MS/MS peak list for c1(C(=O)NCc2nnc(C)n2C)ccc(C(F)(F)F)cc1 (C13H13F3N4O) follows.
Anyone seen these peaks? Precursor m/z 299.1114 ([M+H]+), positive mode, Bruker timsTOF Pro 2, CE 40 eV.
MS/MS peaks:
strong (>30%): 173.0214 110.0716 145.0263
medium (5-30%): 98.0716
weak (<5%): 299.1115 125.0826
CCS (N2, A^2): 169.7
